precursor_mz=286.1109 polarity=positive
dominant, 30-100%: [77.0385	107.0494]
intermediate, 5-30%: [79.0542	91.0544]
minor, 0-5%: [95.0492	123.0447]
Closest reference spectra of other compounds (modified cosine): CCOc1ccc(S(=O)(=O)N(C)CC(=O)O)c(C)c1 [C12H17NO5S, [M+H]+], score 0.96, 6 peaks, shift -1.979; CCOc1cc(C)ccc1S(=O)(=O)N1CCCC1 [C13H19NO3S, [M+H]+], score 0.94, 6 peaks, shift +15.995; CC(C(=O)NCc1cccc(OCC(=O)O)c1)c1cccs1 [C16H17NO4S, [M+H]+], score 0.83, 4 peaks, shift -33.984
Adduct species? [M+H]+
Candidate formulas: C13H19NO4S (+0.5 ppm), C7H20N5O3PS (+4.1 ppm), C10H18ClF2N3O2 (-6.8 ppm); 29 CHNOPSFCl formulas within 10 ppm
Which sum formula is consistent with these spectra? C13H19NO4S
Which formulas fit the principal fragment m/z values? 107.0494 C7H7O+, 91.0544 C7H7+, 79.0542 C6H7+, 77.0385 C6H5+
Anyone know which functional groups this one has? sulfonamide; benzene ring; morpholine
Write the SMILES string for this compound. CCOc1cc(C)ccc1S(=O)(=O)N1CCOCC1
Which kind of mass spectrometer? Bruker timsTOF Pro 2
Which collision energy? 60 eV
Collision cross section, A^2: 161.2
